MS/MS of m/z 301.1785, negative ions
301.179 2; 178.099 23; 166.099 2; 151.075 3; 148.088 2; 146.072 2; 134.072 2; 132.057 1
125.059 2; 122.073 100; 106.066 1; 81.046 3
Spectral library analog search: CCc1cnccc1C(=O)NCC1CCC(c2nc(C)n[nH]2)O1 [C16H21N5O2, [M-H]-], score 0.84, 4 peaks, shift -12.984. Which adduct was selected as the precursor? [M-H]-. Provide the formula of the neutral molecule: C15H22N6O. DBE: 8. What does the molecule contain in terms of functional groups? methoxy; piperidine; pyrimidine. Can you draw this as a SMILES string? c1(COC)n[nH]c(C2CCCCN2c2cc(C)nc(C)n2)n1. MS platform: Bruker timsTOF Pro 2. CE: 40 eV. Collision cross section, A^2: 180.3.
